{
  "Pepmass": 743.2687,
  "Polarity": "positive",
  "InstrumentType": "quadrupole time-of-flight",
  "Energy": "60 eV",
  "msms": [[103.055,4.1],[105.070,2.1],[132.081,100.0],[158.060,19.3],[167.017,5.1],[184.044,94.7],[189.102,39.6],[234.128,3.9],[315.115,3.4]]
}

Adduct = [2M+H]+
Formula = C19H21N3O3S
Groups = amide, sulfonamide, benzene ring, indole
Smiles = Cc1ccc2cc(C(=O)N(C)C(C)c3cccc(S(N)(=O)=O)c3)[nH]c2c1
